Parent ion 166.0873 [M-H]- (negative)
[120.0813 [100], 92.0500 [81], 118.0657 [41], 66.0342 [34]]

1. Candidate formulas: C9H13NO2 (-0.3 ppm), C4H14ClN5 (+4.8 ppm)
2. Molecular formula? C9H13NO2
3. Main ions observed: 120.0813 C8H10N-; 118.0657 C8H8N-; 92.0500 C6H6N-
4. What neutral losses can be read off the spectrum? CH2O2 (formic acid (or H2O + CO)) to 120.0813
5. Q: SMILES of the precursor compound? N#CC1CCCC(CC(=O)O)C1
6. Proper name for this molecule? 2-(3-CYANOCYCLOHEXYL)ACETIC ACID
7. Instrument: Orbitrap ID-X
8. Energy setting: NCE 60%
